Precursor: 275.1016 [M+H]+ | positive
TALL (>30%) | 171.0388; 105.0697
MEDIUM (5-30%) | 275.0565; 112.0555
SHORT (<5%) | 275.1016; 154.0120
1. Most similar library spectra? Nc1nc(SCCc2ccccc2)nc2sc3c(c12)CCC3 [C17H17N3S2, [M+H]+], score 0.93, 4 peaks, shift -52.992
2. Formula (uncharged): C15H15FN2S
3. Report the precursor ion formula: C15H16FN2S+
4. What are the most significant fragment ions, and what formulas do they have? 171.0388 C7H8FN2S+, 112.0555 C6H7FN+, 105.0697 C8H9+
5. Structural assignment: CC(NC(=S)Nc1ccc(F)cc1)c1ccccc1
6. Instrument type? Orbitrap ID-X
7. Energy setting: 20% (normalized)
